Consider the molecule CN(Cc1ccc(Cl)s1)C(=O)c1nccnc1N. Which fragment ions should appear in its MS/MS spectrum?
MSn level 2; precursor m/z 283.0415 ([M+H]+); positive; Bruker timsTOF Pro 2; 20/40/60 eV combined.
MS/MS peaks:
79.029 11 C4H3N2+
87.000 8
94.040 7 C4H4N3+
94.995 5 C5H3S+
96.056 7 C4H6N3+
122.035 7 C5H4N3O+
130.972 100 C5H4ClS+
134.035 5 C6H4N3O+
147.067 8 C7H7N4+
165.078 64 C7H9N4O+
283.042 5 C11H12ClN4OS+
